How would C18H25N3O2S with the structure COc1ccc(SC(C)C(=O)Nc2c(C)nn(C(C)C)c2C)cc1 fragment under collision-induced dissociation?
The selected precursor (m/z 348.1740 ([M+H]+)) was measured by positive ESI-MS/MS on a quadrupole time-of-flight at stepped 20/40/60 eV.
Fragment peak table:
70.0528 [9%]
95.0607 [11%] [C5H7N2+]
111.0795 [50%]
112.0870 [27%] [C5H10N3+]
138.0670 [19%] [C6H8N3O+]
138.1033 [17%] [C7H12N3+]
166.0984 [9%] [C8H12N3O+]
167.0534 [16%] [C9H11OS+]
167.1061 [21%]
209.1529 [10%]
306.1278 [14%] [C15H20N3O2S+]
348.1746 [100%] [C18H26N3O2S+]
